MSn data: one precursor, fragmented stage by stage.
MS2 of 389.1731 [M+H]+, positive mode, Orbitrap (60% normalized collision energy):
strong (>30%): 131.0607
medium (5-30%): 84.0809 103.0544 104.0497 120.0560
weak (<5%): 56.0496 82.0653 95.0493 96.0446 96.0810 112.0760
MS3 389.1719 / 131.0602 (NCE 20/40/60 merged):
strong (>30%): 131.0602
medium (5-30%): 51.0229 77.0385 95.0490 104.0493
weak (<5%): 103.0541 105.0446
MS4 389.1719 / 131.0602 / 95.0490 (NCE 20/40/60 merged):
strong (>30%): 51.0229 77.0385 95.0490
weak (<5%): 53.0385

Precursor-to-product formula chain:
C21H21N6O2+, minus C13H14N4O2 gives C8H7N2+
Write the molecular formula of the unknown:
C21H20N6O2
Proposed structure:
O=C(Cn1ncc2ccccc21)N1CCC(c2nc(-c3ccccn3)no2)CC1
